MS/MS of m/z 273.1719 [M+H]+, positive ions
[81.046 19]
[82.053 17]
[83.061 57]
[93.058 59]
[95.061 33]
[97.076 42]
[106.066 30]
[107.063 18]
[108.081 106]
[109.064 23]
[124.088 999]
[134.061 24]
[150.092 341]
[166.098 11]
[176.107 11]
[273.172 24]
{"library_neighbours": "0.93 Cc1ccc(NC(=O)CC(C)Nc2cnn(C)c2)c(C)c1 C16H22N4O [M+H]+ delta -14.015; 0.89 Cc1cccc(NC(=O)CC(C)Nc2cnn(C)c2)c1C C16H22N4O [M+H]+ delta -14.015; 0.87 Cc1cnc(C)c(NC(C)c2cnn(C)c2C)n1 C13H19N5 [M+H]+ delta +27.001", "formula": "C15H20N4O", "groups": "amide, benzene ring, pyrazole", "smiles": "CC(CC(=O)N(C)c1ccccc1)Nc1cnn(C)c1", "instrument": "Bruker timsTOF Pro 2", "collision_energy": "20/40/60 eV combined", "ccs": "165.5"}
